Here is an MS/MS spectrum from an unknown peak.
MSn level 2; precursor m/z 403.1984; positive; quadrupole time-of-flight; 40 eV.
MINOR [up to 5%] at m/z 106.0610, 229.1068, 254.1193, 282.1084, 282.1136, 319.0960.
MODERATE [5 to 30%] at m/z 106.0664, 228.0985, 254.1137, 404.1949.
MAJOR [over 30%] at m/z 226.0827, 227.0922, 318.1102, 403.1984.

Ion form [M+Na]+; neutral M computed as 403.1984 - 22.9892 = 380.2092.
There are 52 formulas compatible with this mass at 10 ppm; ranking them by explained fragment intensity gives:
C18H29ClN6O +0.1 ppm, 95%
C23H28N2O3 -2.1 ppm, 95%
C14H30FN6O3P -2.4 ppm, 95%
C15H30ClFN6O2 -2.9 ppm, 95%
Equal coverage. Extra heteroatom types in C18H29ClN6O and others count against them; C23H28N2O3 stands (-2.1 ppm, RDBE 11).
Fragment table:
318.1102 C18H17NNaO3+, loss of piperidine (C5H11N)
228.0985 C12H15NNaO2+, loss of C11H13NO
227.0922 C12H14NNaO2+, loss of C11H14NO
226.0827 C12H13NNaO2+, loss of C11H15NO
106.0664 C7H8N+, loss of C16H20NNaO3
Compound: CC(Oc1ccccc1C(=O)N1CCCCC1)C(=O)NCCc1ccccc1; Formula: C23H28N2O3
